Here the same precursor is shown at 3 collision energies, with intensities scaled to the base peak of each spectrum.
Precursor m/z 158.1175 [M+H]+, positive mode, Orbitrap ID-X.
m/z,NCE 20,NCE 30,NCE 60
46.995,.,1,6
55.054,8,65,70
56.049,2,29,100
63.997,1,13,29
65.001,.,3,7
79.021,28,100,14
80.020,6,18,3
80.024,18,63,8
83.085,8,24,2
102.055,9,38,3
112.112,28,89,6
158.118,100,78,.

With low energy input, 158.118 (C8H16NO2+) is the prominent product ion; with high energy input, 56.049 (C3H6N+) is.
1. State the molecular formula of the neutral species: C8H15NO2
2. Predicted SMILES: CC1CCC(C)N1CC(=O)O
